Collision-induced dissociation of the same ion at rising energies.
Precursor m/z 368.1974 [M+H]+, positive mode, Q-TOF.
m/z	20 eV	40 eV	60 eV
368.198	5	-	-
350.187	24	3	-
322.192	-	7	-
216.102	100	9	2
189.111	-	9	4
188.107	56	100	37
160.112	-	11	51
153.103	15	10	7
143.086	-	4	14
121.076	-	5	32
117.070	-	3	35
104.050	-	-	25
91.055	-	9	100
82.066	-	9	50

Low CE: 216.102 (C13H14NO2+) most intense. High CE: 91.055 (C7H7+) most intense.
{"fragments": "350.187 C21H24N3O2+; 216.102 C13H14NO2+; 188.107 C12H14NO+; 160.112 C11H14N+; 153.103 C8H13N2O+; 143.086 C11H11+; 121.076 C7H9N2+; 117.070 C9H9+", "formula": "C21H25N3O3", "smiles": "COCCc1ccnc(NC(=O)C(c2ccccc2)N2CCCCC2=O)c1", "name": "N-[4-(2-methoxyethyl)pyridin-2-yl]-2-(2-oxopiperidin-1-yl)-2-phenylacetamide"}
